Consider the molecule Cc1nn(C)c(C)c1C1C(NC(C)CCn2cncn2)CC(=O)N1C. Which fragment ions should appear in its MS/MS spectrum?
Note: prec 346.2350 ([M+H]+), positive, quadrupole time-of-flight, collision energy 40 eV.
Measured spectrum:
124.0878 <1.000>, 123.0925 <0.896>, 246.1602 <0.714>, 149.1079 <0.484>, 218.1290 <0.482>, 96.0451 <0.403>, 206.1295 <0.306>, 125.0721 <0.293>, 164.1183 <0.287>, 228.1503 <0.286>, 70.0403 <0.279>, 192.1141 <0.274>, 108.0814 <0.265>, 111.0922 <0.245>, 190.1349 <0.234>, 178.1345 <0.217>, 167.1187 <0.213>, 218.1643 <0.203>, 204.1121 <0.195>
Collision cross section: 183.2
